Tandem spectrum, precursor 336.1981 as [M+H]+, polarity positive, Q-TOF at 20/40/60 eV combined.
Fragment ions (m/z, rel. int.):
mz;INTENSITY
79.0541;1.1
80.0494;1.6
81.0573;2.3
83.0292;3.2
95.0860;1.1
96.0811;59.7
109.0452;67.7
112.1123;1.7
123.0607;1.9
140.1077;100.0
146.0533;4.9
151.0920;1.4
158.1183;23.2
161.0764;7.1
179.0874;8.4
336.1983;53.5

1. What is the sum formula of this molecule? C19H26FNO3
2. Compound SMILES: CC(CC(=O)N1CCCC(CCC(=O)O)C1)Cc1cccc(F)c1
